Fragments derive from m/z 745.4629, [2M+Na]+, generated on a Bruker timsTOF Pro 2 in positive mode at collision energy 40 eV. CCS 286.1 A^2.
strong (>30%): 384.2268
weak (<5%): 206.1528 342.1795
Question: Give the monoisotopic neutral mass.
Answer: 361.2365
Question: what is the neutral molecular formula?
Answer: C20H31N3O3
Question: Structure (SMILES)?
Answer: c1(OC(C)C)ncccc1NC(=O)N1CCC(OCC2CCCC2)CC1
